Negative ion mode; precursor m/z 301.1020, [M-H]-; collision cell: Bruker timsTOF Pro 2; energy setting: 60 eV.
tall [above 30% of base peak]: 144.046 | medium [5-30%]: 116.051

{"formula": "C16H18N2O2S", "groups": "amide; thioether; benzene ring; pyridine", "name": "3-(2-propyl-1,3-thiazolidine-3-carbonyl)-1,2-dihydroisoquinolin-1-one", "smiles": "CCCC1SCCN1C(=O)c1cc2ccccc2c(=O)[nH]1"}
